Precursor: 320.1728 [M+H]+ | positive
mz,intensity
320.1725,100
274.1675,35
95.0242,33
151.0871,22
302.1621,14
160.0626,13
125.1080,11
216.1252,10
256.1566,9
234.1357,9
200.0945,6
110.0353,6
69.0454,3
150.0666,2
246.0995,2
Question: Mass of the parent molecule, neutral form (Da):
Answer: 319.1644
Question: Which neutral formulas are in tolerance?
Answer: C12H22FN5O4 (-0.2 ppm), C15H21N5O3 (+3.4 ppm), C12H25N5O3S (-7.2 ppm), C14H25NO7 (+7.6 ppm); 21 CHNOPSFCl formulas within 10 ppm
Question: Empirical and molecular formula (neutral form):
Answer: C15H21N5O3
Question: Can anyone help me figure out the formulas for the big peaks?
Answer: 274.1675 C14H20N5O+; 151.0871 C8H11N2O+; 95.0242 C4H3N2O+
Question: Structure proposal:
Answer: CC(C)Cn1cc(C(=O)Nc2ccn(C(C)(C)C(=O)O)n2)cn1
Question: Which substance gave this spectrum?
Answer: 2-methyl-2-{3-[1-(2-methylpropyl)-1H-pyrazole-4-amido]-1H-pyrazol-1-yl}propanoic acid
Question: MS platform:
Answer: Bruker timsTOF Pro 2
Question: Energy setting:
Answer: stepped 20/40/60 eV
